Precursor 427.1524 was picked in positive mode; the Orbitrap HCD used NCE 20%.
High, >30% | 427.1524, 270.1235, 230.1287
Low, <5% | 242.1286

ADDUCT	[M+H]+
FORMULA	C22H23ClN4O3
FRAGMENTS	270.1235 C15H16N3O2+, 242.1286 C14H16N3O+, 230.1287 C13H16N3O+
SMILES	COc1ccc(NC(=O)Cn2c(Nc3cc(C)cc(C)c3)nc(C)cc2=O)cc1Cl
